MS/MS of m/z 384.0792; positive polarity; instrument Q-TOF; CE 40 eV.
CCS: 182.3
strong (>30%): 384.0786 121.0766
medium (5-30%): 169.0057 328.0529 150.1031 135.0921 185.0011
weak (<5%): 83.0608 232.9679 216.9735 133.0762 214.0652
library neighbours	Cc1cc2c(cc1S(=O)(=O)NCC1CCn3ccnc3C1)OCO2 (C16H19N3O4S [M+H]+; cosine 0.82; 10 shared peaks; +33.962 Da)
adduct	[M+H]+
candidate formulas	C15H10FN9OS (+1.6 ppm), C13H21NO8S2 (+2.8 ppm), C16H18ClN3O4S (+3.3 ppm); 166 CHNOPSFCl formulas within 10 ppm
formula	C16H18ClN3O4S
fragments	328.0529 C13H15ClN3O3S+; 169.0057 C8H6ClO2+; 150.1031 C8H12N3+; 135.0921 C8H11N2+; 121.0766 C7H9N2+
smiles	O=S(=O)(NCC1CCn2ccnc2C1)c1cc2c(cc1Cl)OCCO2
